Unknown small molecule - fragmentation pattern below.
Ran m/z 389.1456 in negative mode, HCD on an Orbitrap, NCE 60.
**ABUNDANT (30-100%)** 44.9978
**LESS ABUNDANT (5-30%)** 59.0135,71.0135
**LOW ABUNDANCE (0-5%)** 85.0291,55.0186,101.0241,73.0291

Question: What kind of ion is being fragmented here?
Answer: [M+HCOO]-
Question: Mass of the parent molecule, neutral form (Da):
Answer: 344.1471
Question: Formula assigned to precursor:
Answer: C17H25O10-
Question: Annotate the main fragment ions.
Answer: 85.0291 C4H5O2-; 71.0135 C3H3O2-; 59.0135 C2H3O2-; 44.9978 CHO2-
Question: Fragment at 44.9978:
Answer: CHO2-
Question: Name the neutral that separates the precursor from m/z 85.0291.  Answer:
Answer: C13H20O8
Question: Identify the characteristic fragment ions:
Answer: 59.0135 = acetate or sugar cross-ring ion
Question: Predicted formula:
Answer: C16H24O8
Question: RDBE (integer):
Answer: 5
Question: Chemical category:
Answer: Organooxygen compounds / Carbohydrates and carbohydrate conjugates
Question: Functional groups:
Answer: alcohol; methoxy; glycoside; benzene ring
Question: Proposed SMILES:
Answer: COc1ccc(C(O)C(C)OC2OC(CO)C(O)C(O)C2O)cc1
Question: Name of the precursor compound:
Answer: (-)-erythro-Anethole glycol 2-glucoside
